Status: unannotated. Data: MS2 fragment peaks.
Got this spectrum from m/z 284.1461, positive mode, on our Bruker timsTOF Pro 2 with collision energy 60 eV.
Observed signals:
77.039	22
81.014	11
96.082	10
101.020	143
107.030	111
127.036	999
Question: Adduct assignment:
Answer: [M+H]+
Question: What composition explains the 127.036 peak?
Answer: C7H5F2+
Question: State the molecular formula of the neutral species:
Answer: C15H19F2NO2
Question: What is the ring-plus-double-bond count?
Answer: 6
Question: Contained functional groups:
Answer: carboxylic acid, tertiary amine, benzene ring, aryl fluoride
Question: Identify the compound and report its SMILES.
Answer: O=C(O)CC1CCCN(Cc2ccc(F)cc2F)CC1
